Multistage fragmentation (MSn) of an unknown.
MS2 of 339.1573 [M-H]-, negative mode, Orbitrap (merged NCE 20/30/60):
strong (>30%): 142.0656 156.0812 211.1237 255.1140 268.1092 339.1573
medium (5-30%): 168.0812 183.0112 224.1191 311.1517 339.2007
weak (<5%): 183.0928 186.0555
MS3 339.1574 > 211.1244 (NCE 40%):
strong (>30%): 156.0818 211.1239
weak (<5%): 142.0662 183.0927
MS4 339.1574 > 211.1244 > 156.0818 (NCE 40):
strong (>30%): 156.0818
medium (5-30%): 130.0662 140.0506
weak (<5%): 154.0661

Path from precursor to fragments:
C17H19N6O2- -(C3H4N4O2)-> C14H15N2- -(C3H5N)-> C11H10N-
Which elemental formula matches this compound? C17H20N6O2
Proposed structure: Cn1nnc(CN2CCC(c3c[nH]c4ccc(C(=O)O)cc34)CC2)n1
